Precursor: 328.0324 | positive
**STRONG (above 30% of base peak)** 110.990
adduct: [M+H]+
formula: C14H9N5OS2
fragments: 110.990 C5H3OS+
name: N-[4-([1,2,4]triazolo[3,4-b][1,3,4]thiadiazol-6-yl)phenyl]thiophene-2-carboxamide
smiles: O=C(Nc1ccc(-c2nn3cnnc3s2)cc1)c1cccs1
instrument: Orbitrap ID-X
collision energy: 60% (normalized)
